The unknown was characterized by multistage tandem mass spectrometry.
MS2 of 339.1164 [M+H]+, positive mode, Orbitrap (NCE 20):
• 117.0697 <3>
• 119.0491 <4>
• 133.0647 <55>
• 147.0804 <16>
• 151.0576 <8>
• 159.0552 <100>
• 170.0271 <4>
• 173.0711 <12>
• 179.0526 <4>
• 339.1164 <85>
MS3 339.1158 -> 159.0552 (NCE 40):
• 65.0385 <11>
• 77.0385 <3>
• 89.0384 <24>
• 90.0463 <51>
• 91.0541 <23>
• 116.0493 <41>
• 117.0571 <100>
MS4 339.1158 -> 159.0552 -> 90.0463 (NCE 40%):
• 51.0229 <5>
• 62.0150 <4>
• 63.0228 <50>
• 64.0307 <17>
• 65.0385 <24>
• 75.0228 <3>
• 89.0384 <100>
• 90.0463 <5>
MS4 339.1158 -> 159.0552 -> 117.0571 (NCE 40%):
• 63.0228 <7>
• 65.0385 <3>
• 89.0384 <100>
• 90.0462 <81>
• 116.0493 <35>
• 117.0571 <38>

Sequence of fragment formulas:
C19H19N2O2S+ -(C10H12OS)-> C9H7N2O+ -(C2HN2O)-> C7H6+
C19H19N2O2S+ -(C10H12OS)-> C9H7N2O+ -(CNO)-> C8H7N+
Provide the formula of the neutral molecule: C19H18N2O2S. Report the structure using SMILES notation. c1(-c2nnc(SCC(=O)c3cc(C)ccc3C)o2)ccccc1C.
